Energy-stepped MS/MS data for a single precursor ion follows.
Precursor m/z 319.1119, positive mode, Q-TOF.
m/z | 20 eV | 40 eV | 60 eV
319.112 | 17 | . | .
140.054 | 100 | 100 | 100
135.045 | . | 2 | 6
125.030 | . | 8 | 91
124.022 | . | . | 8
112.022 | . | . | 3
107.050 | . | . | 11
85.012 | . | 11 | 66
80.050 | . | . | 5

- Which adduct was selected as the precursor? [M+H]+
- Which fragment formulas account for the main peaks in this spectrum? 140.054 C7H10NS+; 125.030 C6H7NS+; 107.050 C7H7O+
- Neutral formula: C16H18N2O3S
- Structure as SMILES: CCc1nc(C(C)NC(=O)Cc2ccc(C(=O)O)cc2)cs1
- What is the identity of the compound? 4-({[1-(2-ethyl-1,3-thiazol-4-yl)ethyl]carbamoyl}methyl)benzoic acid
